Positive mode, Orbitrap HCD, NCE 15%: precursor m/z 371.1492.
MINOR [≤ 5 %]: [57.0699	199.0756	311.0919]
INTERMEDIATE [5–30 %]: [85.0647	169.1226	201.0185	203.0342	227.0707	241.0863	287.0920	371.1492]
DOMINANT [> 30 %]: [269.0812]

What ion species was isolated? [M+H-H2O]+. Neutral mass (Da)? 388.1522. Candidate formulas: C12H26F2N6O2S2 (-0.5 ppm), C21H24O7 (+0.7 ppm), C22H23ClF2N2 (+1.8 ppm); 59 CHNOPSFCl formulas within 5 ppm. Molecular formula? C21H24O7. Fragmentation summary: 287.0920 C16H15O5+, 269.0812 C16H13O4+, 241.0863 C15H13O3+. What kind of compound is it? Coumarins and derivatives / Furanocoumarins. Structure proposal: c1cc2cc3ccc(=O)oc3c(OCC(OC(=O)CC(C)C)C(C)(C)O)c2o1. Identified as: Heraclenol 2'-O-isovalerate.
